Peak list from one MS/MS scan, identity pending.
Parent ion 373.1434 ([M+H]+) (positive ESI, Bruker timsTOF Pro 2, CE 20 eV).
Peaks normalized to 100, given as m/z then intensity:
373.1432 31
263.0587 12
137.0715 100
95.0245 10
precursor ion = C19H22ClN4O2+
formula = C19H21ClN4O2
groups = amide; benzene ring; piperidine; pyrazole; aryl chloride
smiles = CC(C)n1cc(C(=O)N2CCC(c3nc4cc(Cl)ccc4o3)CC2)cn1
